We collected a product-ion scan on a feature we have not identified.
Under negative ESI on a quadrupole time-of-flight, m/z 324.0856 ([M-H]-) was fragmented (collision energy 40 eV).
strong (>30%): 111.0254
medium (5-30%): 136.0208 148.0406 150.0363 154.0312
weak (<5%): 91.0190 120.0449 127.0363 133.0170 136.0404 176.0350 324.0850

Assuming [M-H]-, what neutral mass results? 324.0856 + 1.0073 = 325.0929 Da.
Of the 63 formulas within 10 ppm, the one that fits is C16H14F3NO3 (+0.9 ppm, RDBE 9).
Sub-formulas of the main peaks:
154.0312 C7H5FNO2-, loss of C9H8F2O
150.0363 C8H5FNO-, loss of C8H8F2O2
148.0406 C8H6NO2-, loss of C8H7F3O
136.0208 C7H3FNO-, loss of C9H10F2O2
111.0254 C6H4FO-, loss of C10H9F2NO2
Fragment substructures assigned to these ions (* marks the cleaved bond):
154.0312 *NC(=O)c1ccc(O)cc1F
150.0363 *CNC(=O)c1ccc(*)cc1F
148.0406 *CNC(=O)c1ccc(O)cc1*
136.0208 *NC(=O)c1ccc(*)cc1F
Note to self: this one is O=C(NCC(O)Cc1ccc(F)cc1F)c1ccc(O)cc1F, C16H14F3NO3.
